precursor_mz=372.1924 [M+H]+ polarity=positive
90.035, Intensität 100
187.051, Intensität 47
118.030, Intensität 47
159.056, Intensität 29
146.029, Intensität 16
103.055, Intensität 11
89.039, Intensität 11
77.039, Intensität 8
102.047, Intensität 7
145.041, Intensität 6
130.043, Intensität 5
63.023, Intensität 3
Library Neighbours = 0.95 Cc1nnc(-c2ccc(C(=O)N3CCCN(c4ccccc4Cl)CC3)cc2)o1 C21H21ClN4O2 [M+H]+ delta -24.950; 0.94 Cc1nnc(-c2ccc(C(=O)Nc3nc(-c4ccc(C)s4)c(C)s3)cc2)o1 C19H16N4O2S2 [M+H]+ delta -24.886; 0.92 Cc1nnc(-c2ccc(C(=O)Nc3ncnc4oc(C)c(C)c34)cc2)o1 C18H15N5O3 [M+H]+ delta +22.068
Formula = C20H25N3O4
Fragments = 187.051 C10H7N2O2+, 159.056 C9H7N2O+, 118.030 C7H4NO+, 90.035 C6H4N+, 89.039 C7H5+
Groups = ester; amide; benzene ring; piperidine
Smiles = CCOC(=O)CCC1CCCN(C(=O)c2ccc(-c3nnc(C)o3)cc2)C1
Instrument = Bruker timsTOF Pro 2
Collision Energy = 60 eV
Ccs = 197.0
